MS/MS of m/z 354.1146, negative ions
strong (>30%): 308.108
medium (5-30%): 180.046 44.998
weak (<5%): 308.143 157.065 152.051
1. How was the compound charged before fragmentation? [M+HCOO]-
2. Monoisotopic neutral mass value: 309.1165
3. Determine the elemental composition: C19H16FNO2
4. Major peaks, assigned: 308.108 C19H15FNO2-
5. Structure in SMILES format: O=C(NCC(O)c1cccc2ccccc12)c1cccc(F)c1
6. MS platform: Orbitrap ID-X
7. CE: NCE 20%
